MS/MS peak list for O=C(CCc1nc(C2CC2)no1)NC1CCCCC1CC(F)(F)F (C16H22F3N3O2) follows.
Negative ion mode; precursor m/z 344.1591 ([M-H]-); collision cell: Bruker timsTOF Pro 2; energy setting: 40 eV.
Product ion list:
96.0089	10
120.0811	3
138.0722	7
140.0880	100
147.0921	20
163.0506	11
CCS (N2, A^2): 184.0
